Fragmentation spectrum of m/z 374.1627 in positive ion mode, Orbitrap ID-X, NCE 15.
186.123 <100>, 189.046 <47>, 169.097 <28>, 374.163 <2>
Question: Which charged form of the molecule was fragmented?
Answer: [M+H]+
Question: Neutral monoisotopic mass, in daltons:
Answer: 373.1557
Question: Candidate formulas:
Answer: C20H24ClN3O2 (-0.8 ppm), C12H26Cl2FN7O (-1.5 ppm), C15H25Cl2N7 (+1.5 ppm), C13H20F5N5O2 (+4.6 ppm); 34 CHNOPSFCl formulas within 5 ppm
Question: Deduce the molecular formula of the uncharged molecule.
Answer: C20H24ClN3O2
Question: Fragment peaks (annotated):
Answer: 189.046 C12H10Cl+; 186.123 C8H16N3O2+; 169.097 C8H13N2O2+
Question: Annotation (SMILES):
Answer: CNC(=O)C1CCCN(C(=O)NC(C)c2ccc(Cl)c3ccccc23)C1
